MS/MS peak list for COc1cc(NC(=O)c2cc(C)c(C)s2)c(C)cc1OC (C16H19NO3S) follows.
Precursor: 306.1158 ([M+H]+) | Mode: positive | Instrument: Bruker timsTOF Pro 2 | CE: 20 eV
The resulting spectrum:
306.116:100 139.022:43 113.042:31 166.087:21 194.082:7 151.076:5 162.055:4
Ion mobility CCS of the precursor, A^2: 175.4
